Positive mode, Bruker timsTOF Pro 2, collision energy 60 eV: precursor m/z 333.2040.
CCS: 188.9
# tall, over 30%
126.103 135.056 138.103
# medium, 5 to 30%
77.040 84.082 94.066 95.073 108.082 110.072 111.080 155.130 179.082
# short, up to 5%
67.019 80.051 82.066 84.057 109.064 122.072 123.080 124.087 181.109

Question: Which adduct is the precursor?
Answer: [M+H]+
Question: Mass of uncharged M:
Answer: 332.1961
Question: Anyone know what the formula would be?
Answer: C16H24N6O2
Question: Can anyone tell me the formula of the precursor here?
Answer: C16H25N6O2+
Question: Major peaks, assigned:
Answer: 138.103 C7H12N3+, 135.056 C7H7N2O+, 126.103 C6H12N3+
Question: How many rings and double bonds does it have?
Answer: 8
Question: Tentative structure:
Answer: CC1Cc2c(C(=O)NCc3nnc(C(C)C)n3C)n[nH]c2C(C)O1
